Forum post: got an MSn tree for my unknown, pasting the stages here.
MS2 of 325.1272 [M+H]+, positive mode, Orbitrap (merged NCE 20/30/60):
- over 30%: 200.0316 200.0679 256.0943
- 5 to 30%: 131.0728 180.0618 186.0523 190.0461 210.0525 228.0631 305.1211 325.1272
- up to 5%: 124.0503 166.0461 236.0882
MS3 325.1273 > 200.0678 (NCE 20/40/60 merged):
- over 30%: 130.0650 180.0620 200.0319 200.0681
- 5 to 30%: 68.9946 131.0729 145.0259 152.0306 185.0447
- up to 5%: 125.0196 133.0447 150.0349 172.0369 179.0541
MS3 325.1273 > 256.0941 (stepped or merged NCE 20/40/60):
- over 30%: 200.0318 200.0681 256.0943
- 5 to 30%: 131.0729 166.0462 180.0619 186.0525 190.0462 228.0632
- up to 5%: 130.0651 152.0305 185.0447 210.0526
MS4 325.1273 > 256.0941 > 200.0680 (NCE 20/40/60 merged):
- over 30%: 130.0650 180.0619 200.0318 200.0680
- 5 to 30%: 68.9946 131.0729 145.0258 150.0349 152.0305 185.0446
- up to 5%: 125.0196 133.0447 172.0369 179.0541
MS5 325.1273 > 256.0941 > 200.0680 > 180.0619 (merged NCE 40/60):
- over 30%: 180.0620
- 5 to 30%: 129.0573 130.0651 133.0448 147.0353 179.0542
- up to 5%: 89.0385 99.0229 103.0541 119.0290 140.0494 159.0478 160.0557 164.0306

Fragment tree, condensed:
C15H16F3N4O+ -(C5H7N3O)-> C10H9F3N+
C15H16F3N4O+ -(C2H3N3)-> C13H13F3NO+ -(C3H4O)-> C10H9F3N+ -(FH)-> C10H8F2N+
Formula: C15H15F3N4O
Smiles: O=C(CCn1ccnn1)N1CCCc2cc(C(F)(F)F)ccc21
